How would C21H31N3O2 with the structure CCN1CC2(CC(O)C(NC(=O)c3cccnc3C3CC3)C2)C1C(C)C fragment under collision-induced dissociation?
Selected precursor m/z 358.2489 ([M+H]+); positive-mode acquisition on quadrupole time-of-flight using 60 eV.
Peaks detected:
STRONG:
91.0546 [C7H7+] 117.0576 [C8H7N+] 118.0655 [C8H8N+] 146.0605 [C9H8NO+]
MEDIUM:
77.0391 [C6H5+] 79.0546 [C6H7+] 85.0646 [C5H9O+] 105.0703 [C8H9+] 134.0969 [C9H12N+] 145.0762 [C9H9N2+]
CCS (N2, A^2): 194.1
